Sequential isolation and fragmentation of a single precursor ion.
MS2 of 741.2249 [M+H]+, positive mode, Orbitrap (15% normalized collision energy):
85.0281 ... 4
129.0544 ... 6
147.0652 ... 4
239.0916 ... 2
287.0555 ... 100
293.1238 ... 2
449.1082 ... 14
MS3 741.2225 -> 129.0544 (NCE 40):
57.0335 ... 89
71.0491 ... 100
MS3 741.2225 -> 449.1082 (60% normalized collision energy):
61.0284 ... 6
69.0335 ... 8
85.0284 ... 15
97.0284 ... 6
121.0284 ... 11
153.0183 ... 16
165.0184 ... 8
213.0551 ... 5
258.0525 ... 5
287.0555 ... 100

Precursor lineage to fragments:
C33H41O19+ -(C27H32O16)-> C6H9O3+
C33H41O19+ -(C12H20O8)-> C21H21O11+
Q: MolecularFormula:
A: C33H40O19
Q: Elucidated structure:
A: OC1C(O)C(C)OC(OC2C(Oc3c(-c4ccc(O)cc4)oc4cc(O)cc(O)c4c3=O)OC(COC3OC(C)C(O)C(O)C3O)C(O)C2O)C1O
Q: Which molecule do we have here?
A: Clitorin
